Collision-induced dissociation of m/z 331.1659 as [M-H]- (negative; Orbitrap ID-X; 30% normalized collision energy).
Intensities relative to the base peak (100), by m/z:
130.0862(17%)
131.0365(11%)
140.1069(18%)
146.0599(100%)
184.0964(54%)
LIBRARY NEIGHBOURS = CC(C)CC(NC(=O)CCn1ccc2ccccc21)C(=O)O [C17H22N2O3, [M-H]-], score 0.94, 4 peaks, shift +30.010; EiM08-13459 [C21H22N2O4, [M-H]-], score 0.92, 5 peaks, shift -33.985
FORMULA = C18H24N2O4
PRECURSOR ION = C18H23N2O4-
CLASS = Organic acids and derivatives > Carboxylic acids and derivatives > Amino acids, peptides, and analogues
SMILES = n1(CCC(=O)NC(CC(C)C)C(=O)O)ccc2cccc(OC)c21
